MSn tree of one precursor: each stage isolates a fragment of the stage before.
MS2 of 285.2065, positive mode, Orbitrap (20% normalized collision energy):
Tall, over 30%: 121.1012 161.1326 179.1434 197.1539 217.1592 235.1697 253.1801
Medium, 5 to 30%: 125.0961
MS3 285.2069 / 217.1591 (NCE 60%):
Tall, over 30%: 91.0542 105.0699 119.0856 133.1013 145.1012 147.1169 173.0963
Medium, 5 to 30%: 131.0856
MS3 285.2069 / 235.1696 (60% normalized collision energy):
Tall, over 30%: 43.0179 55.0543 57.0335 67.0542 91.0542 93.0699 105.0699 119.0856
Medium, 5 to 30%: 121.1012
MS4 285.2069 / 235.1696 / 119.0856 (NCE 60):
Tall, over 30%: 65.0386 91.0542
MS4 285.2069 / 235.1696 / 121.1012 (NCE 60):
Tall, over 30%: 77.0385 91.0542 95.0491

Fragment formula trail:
C16H29O4+, minus CH8O3 gives C15H21O+
C16H29O4+, minus CH6O2 gives C15H23O2+, minus C6H12O2 gives C9H11+
C16H29O4+, minus CH6O2 gives C15H23O2+, minus C6H10O2 gives C9H13+
- Note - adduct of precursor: [M+H]+
- Elemental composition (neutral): C16H28O4
- Enter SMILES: OC1C(O)CCC2CCC3OC21OC3CCCCCC
